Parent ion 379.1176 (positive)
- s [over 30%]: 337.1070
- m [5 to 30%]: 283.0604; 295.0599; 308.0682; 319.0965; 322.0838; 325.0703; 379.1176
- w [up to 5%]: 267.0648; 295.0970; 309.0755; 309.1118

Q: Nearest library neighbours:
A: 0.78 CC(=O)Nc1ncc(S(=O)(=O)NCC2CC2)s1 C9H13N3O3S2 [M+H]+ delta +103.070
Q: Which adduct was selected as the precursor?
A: [M+H]+
Q: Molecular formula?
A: C22H18O6
Q: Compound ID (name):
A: Alpinumisoflavone acetate
Q: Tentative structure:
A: CC(=O)Oc1ccc(-c2coc3cc4c(c(O)c3c2=O)C=CC(C)(C)O4)cc1
Q: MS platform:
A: Orbitrap ID-X
Q: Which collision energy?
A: NCE 45%
